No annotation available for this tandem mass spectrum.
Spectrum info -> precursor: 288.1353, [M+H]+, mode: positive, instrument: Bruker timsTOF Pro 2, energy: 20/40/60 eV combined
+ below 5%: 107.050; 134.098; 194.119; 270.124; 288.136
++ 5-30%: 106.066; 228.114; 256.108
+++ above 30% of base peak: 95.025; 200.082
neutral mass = 287.1270
precursor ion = C15H18N3O3+
fragments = 200.082 C11H10N3O+, 106.066 C7H8N+, 95.025 C4H3N2O+
neutral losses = C4H8O2 (C4H8O2) to 200.082
formula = C15H17N3O3
rdbe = 9
groups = ester, amide, methoxy, benzene ring, pyrazole
smiles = O=C(OC)C(C)Cc1ccc(NC(=O)c2cc[nH]n2)cc1
